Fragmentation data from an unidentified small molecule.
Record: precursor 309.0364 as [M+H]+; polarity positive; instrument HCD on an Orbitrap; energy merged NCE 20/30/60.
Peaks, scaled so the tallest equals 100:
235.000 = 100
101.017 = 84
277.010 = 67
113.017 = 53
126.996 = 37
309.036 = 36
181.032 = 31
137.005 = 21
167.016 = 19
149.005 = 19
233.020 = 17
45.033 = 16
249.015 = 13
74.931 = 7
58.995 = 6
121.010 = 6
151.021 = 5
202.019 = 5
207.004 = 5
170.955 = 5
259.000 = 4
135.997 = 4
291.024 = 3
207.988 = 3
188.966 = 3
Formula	C13H12N2O3S2
Groups	ester, amide, methoxy, thioether, benzene ring, thiazole
Smiles	COC(=O)c1ccccc1SCC(=O)Nc1nccs1
Name	methyl 2-{[2-oxo-2-(1,3-thiazol-2-ylamino)ethyl]sulfanyl}benzoate
